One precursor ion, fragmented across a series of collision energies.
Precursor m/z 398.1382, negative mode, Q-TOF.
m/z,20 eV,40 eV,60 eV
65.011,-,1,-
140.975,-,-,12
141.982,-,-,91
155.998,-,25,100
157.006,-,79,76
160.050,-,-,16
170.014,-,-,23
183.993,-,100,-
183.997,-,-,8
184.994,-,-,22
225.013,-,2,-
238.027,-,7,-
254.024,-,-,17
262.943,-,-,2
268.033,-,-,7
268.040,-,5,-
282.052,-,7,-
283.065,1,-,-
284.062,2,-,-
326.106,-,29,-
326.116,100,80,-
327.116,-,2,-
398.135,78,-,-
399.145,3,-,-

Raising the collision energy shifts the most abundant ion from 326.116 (C16H21ClNO4-) to 155.998 (C7H5ClO2-).
What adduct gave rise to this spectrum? [M-H]-. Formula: C19H26ClNO6. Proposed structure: COc1cc(C(=O)N(CCC(=O)O)C2CCOCC2)cc(Cl)c1OC(C)C.
